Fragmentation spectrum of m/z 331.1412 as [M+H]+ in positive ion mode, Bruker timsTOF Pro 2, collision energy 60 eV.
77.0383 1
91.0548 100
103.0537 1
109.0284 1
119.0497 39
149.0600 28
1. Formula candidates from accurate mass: C13H27FO4S2 (+1.3 ppm), C16H18N4O4 (+3.4 ppm), C13H19F5N2O2 (-8.3 ppm); 56 CHNOPSFCl formulas within 10 ppm
2. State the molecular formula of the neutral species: C16H18N4O4
3. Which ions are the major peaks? 149.0600 C9H9O2+, 119.0497 C8H7O+, 91.0548 C7H7+
4. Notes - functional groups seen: urea, benzene ring
5. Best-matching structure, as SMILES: CC(NC(=O)NCc1nc(C2CC2)no1)c1ccc2c(c1)OCO2
